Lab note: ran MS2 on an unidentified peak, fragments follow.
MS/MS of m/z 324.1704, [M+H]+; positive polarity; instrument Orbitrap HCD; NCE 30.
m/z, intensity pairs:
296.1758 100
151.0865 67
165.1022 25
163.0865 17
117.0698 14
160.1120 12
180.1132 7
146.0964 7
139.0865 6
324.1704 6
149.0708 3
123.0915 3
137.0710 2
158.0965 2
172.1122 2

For [M+H]+ the neutral molecule weighs 324.1704 - 1.0073 = 323.1631.
Considering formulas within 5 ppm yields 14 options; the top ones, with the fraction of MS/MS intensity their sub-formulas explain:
C9H19F2N9O2 +0.5 ppm, 87%
C19H21N3O2 -0.8 ppm, 100%
C10H23FN7O2P -1.1 ppm, 85%
Since C19H21N3O2 explains more fragment intensity than any rival, it was chosen (-0.8 ppm, RDBE 11).
MS2 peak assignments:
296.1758 C18H22N3O+, loss of carbon monoxide (CO)
180.1132 C9H14N3O+, loss of C10H8O
165.1022 C9H13N2O+, loss of C10H9NO
163.0865 C9H11N2O+, loss of C10H11NO
160.1120 C11H14N+, loss of C8H8N2O2
151.0865 C8H11N2O+, loss of C11H11NO
117.0698 C9H9+, loss of C10H13N3O2
Substructures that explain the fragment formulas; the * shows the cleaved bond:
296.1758 *CN(CCN(*)c1ccnc(OC)c1)C1Cc2ccccc2C1
151.0865 *CCN(*)c1ccnc(OC)c1
117.0698 *C1Cc2ccccc2C1
The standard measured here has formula C19H21N3O2 and structure COc1cc(N2CCN(C3Cc4ccccc4C3)CC2=O)ccn1.
